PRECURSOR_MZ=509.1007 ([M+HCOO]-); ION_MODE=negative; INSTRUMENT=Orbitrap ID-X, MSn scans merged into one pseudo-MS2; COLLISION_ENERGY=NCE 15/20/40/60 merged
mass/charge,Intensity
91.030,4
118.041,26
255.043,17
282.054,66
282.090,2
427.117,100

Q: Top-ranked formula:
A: C22H18Cl2N8
Q: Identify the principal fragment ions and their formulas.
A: 427.117 C22H16ClN8-; 118.041 C6H4N3-; 91.030 C5H3N2-
Q: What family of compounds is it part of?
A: Organoheterocyclic compounds > Diazines > Pyrimidines and pyrimidine derivatives
Q: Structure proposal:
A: Cc1cnc(-c2cnc(NCCNc3ccc(C#N)cn3)nc2-c2ccc(Cl)cc2Cl)[nH]1
